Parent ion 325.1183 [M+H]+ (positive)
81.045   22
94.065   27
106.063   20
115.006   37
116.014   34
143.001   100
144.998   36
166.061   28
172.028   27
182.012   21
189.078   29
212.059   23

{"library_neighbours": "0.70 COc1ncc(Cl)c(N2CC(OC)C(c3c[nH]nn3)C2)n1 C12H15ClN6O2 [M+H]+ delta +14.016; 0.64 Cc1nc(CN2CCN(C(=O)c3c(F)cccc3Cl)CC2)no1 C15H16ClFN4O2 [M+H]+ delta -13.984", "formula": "C13H17ClN6O2", "fragments": "166.061 C7H8N3O2+, 143.001 C5H4ClN2O+, 115.006 C4H4ClN2+", "rdbe": "8", "groups": "methoxy, pyrrolidine, pyrimidine, aryl chloride", "smiles": "COc1ncc(Cl)c(N2CC(OC)C(c3cn(C)nn3)C2)n1", "name": "5-chloro-2-methoxy-4-[(3S,4S)-3-methoxy-4-(1-methyl-1H-1,2,3-triazol-4-yl)pyrrolidin-1-yl]pyrimidine", "instrument": "Bruker timsTOF Pro 2", "collision_energy": "60 eV", "ccs": "172.1"}
